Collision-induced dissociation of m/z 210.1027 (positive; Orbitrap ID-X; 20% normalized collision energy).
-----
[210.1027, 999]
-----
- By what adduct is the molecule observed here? [M+H]+
- Formulas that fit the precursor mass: C13H11N3 (+0.6 ppm), C5H15N5O2S (+3.7 ppm), C10H12FN3O (-4.9 ppm)
- Identify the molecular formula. C13H11N3
- Precursor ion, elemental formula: C13H12N3+
